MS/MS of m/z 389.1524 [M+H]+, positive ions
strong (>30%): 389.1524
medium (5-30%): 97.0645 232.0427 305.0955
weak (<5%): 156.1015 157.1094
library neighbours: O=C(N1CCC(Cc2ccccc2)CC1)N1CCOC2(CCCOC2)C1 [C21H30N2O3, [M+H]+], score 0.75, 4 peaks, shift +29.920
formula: C20H24N2O4S
fragments: 305.0955 C15H17N2O3S+; 232.0427 C12H10NO2S+; 97.0645 C6H9O+
groups: ester, methoxy, tertiary amine, benzene ring, morpholine, thiazole
smiles: C1CCC(C2CN(Cc3csc(-c4ccc(C(=O)OC)cc4)n3)CCO2)O1
instrument: Orbitrap ID-X
collision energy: NCE 20
